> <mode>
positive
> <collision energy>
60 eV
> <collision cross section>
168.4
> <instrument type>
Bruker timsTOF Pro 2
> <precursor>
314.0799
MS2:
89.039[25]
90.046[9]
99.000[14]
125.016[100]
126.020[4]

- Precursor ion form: [M+H]+
- Uncharged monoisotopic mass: 313.0717
- Formulas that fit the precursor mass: C14H16ClNO5 (+2.9 ppm), C8H8F5N7O (+5.0 ppm), C17H12FNO4 (-7.7 ppm); 59 CHNOPSFCl formulas within 10 ppm
- Formula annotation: C14H16ClNO5
- Do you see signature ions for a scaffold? 125.016 = chlorobenzyl
- Compound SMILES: O=C(O)CN(Cc1ccc(Cl)cc1)C(=O)C1COCCO1
